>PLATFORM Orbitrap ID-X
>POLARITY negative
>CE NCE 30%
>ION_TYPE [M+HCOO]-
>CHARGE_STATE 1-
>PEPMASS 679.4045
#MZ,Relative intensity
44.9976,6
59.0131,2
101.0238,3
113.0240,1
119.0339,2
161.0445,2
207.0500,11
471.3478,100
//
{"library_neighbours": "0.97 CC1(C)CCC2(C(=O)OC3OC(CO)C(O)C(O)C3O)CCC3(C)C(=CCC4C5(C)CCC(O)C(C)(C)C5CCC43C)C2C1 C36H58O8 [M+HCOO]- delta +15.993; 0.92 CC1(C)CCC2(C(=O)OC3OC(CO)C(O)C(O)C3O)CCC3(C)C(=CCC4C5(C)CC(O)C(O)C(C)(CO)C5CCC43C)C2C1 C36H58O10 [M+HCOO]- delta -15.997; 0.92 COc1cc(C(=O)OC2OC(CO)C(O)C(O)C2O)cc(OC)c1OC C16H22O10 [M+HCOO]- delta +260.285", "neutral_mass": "634.4081", "formula": "C36H58O9", "class": "Prenol lipids", "smiles": "O(C(=O)C12CCC(C)(C)CC1C1=CCC3C4(C)CCC(O)C(C)(CO)C4CCC3(C)C1(C)CC2)C1OC(CO)C(O)C(O)C1O"}
